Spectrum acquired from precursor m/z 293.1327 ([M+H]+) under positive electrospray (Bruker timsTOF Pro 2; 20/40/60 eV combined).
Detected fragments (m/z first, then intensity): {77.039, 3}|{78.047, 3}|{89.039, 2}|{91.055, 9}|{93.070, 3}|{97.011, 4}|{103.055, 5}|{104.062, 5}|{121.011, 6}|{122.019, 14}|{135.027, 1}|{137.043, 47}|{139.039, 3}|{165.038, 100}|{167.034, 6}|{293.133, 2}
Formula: C15H20N2O2S
Smiles: CSc1ccc(C)c(C(=O)N2CCN(C(C)=O)CC2)c1
Name: 1-{4-[2-methyl-5-(methylsulfanyl)benzoyl]piperazin-1-yl}ethan-1-one
